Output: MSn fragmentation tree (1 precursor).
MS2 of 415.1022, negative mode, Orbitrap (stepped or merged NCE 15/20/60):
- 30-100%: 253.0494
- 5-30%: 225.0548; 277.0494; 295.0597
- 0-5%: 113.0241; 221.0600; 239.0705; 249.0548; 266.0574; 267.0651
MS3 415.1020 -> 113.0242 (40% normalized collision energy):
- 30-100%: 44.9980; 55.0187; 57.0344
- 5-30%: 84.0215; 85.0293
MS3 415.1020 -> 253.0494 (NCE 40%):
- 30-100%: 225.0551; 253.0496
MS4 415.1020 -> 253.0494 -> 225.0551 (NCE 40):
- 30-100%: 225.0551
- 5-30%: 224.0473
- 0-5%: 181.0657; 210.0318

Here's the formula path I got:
C21H19O9- -(C16H14O6)-> C5H5O3-
C21H19O9- -(C6H10O5)-> C15H9O4- -(CO)-> C14H9O3-
adduct: [M-H]-
formula: C21H20O9
name: Chrysophanein
smiles: Cc1cc(OC2OC(CO)C(O)C(O)C2O)c2c(c1)C(=O)c1cccc(O)c1C2=O
